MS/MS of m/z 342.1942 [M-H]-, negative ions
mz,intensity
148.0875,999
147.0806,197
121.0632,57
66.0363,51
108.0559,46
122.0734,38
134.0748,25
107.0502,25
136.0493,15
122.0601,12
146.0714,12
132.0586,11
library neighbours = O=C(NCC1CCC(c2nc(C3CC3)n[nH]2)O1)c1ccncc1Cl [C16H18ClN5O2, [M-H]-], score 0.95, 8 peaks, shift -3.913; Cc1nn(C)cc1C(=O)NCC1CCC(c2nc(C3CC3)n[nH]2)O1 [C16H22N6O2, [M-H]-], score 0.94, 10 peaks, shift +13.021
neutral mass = 343.2008
formula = C18H25N5O2
groups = amide
smiles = C(NC(=O)c1cc(C)n(C)c1C)C1CCC(c2nc(C3CC3)n[nH]2)O1
instrument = Bruker timsTOF Pro 2
collision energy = 60 eV
ccs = 188.9
